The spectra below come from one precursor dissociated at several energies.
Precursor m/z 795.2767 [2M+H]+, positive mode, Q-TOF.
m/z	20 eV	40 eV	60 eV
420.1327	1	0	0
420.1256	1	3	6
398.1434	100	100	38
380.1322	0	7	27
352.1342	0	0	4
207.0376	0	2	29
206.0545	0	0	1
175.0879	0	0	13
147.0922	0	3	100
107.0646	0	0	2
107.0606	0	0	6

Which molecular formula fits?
C20H17F2N5O2
Elucidated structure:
O=C(NC1CCCN(c2cccnc2)C1=O)c1ccn(-c2c(F)cccc2F)n1
